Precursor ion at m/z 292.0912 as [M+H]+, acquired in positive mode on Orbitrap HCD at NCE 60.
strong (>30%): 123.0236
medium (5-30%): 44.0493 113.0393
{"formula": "C14H14FN3OS", "smiles": "CN1CCc2nc(NC(=O)c3cccc(F)c3)sc2C1", "name": "3-FLUORO-N-{5-METHYL-4H,5H,6H,7H-[1,3]THIAZOLO[5,4-C]PYRIDIN-2-YL}BENZAMIDE"}
